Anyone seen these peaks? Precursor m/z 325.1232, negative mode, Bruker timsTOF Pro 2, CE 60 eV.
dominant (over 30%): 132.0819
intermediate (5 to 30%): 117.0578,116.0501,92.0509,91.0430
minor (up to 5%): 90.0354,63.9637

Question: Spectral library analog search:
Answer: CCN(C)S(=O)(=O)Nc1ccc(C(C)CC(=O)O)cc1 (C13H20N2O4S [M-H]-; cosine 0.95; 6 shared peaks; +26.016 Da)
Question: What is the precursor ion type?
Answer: [M-H]-
Question: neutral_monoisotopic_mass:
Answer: 326.1300
Question: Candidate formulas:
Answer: C15H22N2O4S (+1.4 ppm), C16H15FN6O (+4.1 ppm), C11H15F5N6 (+8.1 ppm), C12H26N2O4S2 (-9.0 ppm); 53 CHNOPSFCl formulas within 10 ppm
Question: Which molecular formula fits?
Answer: C15H22N2O4S
Question: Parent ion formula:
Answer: C15H21N2O4S-
Question: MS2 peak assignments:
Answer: 132.0819 C9H10N-; 116.0501 C8H6N-; 92.0509 C6H6N-; 91.0430 C6H5N-
Question: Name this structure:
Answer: 3-(4-{[(2-methylpyrrolidin-1-yl)sulfonyl]amino}phenyl)butanoic acid
Question: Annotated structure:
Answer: CC(CC(=O)O)c1ccc(NS(=O)(=O)N2CCCC2C)cc1
